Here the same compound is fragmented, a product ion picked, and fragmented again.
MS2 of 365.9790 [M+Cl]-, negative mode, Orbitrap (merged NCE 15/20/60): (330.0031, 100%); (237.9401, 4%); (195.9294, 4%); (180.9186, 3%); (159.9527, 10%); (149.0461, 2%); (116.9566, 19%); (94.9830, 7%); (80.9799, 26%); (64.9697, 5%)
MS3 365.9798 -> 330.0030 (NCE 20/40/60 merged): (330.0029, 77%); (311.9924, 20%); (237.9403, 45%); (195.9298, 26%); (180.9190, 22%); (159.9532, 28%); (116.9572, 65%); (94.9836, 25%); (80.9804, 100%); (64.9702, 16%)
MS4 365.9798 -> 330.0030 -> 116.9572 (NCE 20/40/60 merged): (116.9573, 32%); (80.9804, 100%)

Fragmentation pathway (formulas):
C13H14Cl2NO3S2- -(ClH)-> C13H13ClNO3S2- -(C9H11NO3S)-> C4H2ClS-
formula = C13H14ClNO3S2
smiles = O=S(=O)(NCC(O)Cc1ccccc1)c1ccc(Cl)s1
